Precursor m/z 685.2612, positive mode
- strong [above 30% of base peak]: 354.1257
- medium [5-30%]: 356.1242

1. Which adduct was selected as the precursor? [2M+Na]+
2. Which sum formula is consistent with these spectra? C17H21N3O2S
3. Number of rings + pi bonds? 9
4. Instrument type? Bruker timsTOF Pro 2
5. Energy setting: 20/40/60 eV combined
6. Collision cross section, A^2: 265.5
